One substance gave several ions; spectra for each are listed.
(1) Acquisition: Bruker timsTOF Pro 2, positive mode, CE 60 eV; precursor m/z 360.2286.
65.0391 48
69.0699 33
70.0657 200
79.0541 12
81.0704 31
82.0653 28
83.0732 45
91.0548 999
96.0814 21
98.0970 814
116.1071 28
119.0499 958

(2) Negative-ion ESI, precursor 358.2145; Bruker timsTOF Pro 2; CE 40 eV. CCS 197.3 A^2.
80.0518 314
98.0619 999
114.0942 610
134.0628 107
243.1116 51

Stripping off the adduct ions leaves 359.2213 from 360.2286 as [M+H]+, 359.2218 from 358.2145 as [M-H]-.
Question: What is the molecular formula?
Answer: C20H29N3O3
Question: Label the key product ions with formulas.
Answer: from the [M+H]+ precursor, 119.0499 C8H7O+, 98.0970 C6H12N+, 91.0548 C7H7+, 70.0657 C4H8N+, 65.0391 C5H5+
Question: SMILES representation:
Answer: N(C(=O)N1CCCC(C)(O)C1)C1CCN(C(=O)c2ccc(C)cc2)CC1
Question: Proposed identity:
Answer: 3-hydroxy-3-methyl-N-[1-(4-methylbenzoyl)piperidin-4-yl]piperidine-1-carboxamide
